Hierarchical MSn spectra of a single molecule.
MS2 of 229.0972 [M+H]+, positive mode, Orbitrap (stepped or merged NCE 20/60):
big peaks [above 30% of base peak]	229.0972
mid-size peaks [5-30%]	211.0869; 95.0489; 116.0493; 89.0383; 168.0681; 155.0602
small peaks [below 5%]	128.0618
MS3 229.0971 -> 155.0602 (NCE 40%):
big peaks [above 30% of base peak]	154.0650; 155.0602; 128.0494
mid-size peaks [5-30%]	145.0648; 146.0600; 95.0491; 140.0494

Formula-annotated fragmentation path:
C13H13N2O2+ -(C3H6O2)-> C10H7N2+
FORMULA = C13H12N2O2
SMILES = O=C(O)c1cc(C2CC2)nn1-c1ccccc1
